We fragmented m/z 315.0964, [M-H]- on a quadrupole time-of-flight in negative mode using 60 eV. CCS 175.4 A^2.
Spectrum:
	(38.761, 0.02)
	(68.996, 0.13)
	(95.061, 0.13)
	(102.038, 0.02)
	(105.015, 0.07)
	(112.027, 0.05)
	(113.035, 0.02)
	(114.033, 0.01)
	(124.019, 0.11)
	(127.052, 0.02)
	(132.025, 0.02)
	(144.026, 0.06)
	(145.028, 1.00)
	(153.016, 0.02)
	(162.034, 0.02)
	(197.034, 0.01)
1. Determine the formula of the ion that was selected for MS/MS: C14H14F3N2O3-
2. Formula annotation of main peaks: 145.028 C7H4F3-, 95.061 C5H7N2-, 68.996 CF3-
3. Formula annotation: C14H15F3N2O3
4. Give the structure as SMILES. C(F)(F)(F)c1ccccc1C(=O)NCC(=O)N1CC(C)(O)C1
